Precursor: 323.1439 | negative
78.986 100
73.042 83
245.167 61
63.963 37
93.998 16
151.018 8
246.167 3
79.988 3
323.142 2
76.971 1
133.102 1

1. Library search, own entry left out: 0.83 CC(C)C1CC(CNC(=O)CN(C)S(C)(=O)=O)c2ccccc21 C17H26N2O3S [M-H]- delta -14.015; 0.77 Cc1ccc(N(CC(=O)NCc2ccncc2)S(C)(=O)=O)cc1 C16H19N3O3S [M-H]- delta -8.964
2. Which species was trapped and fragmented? [M-H]-
3. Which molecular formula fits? C16H24N2O3S
4. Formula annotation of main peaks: 245.167 C15H21N2O-, 93.998 CH4NO2S-, 78.986 CH3O2S-, 73.042 C2H5N2O-, 63.963 O2S-
5. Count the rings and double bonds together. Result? 6
6. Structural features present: amide; sulfonamide; benzene ring
7. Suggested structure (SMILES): CC(C)c1ccc2c(c1)C(NC(=O)CNS(C)(=O)=O)CCC2
8. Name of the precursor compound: 2-methanesulfonamido-N-[(1R)-7-(propan-2-yl)-1,2,3,4-tetrahydronaphthalen-1-yl]acetamide
9. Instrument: Bruker timsTOF Pro 2
10. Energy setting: 40 eV
11. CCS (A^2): 178.6
